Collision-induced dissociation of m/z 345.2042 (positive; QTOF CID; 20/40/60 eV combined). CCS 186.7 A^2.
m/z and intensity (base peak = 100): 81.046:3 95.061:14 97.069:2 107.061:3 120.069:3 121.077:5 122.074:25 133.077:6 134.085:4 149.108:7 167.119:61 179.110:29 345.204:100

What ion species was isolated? [M+H]+
Candidate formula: C17H24N6O2
Report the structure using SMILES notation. c1(C(=O)NCC2CCCOC2c2nccn2C)cc(C)nc(NC)n1
